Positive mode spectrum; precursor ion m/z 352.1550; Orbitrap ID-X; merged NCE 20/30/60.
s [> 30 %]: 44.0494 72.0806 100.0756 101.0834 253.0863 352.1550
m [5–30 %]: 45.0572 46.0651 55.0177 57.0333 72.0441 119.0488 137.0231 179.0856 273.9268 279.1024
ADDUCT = [M+H]+
FORMULA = C21H21NO4
SMILES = Cc1ccccc1-c1cc(=O)oc2cc(OC(C)C(=O)N(C)C)ccc12
NAME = IMT1
